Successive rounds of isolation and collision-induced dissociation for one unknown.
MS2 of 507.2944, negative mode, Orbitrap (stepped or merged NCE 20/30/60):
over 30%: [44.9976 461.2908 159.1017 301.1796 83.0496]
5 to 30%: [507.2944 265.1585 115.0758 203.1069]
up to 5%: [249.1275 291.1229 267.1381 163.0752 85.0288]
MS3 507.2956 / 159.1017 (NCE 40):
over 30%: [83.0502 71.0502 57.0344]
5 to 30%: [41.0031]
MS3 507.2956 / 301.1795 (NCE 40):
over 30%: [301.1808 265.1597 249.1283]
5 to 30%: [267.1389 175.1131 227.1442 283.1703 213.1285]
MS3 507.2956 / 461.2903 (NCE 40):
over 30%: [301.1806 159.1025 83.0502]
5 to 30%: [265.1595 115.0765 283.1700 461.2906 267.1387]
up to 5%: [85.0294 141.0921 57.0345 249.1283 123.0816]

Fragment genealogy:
C28H43O8-, minus C20H28O5 gives C8H15O3-
C28H43O8-, minus C9H18O5 gives C19H25O3-
C28H43O8-, minus CH2O2 gives C27H41O6-
Question: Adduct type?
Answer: [M+HCOO]-
Question: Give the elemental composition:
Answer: C27H42O6
Question: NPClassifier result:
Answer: Terpenoids / Steroids / Ecdysteroids
Question: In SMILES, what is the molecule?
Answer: CC(C)(O)CCC(O)C(C)(O)C1CC=C2C3=C(CCC21C)C1(C)CC(O)C(O)CC1C(=O)C3
Question: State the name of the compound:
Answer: Podecdysone B
